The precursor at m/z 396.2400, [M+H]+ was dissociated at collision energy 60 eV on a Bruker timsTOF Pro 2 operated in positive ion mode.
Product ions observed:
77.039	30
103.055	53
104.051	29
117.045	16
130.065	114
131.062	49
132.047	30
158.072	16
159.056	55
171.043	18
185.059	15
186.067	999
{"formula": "C22H29N5O2", "smiles": "CC1CCCN(C(=O)C2CCN(C(=O)c3cn(C)nc3-c3ccncc3)CC2)C1"}
